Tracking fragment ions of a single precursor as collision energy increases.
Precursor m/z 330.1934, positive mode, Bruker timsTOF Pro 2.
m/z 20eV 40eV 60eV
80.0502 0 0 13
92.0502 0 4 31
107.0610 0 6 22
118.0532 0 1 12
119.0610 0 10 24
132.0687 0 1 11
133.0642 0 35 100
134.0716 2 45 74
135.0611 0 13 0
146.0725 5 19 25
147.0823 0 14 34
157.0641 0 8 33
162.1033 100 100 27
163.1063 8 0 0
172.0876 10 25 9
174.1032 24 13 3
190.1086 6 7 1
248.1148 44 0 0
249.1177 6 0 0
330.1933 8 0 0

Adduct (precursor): [M+H]+. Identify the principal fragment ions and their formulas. 248.1148 C11H14N5O2+; 92.0502 C6H6N+; 80.0502 C5H6N+. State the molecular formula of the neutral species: C17H23N5O2. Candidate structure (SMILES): CCc1nnnn1-c1ccccc1NC(=O)COC1CCCCC1.
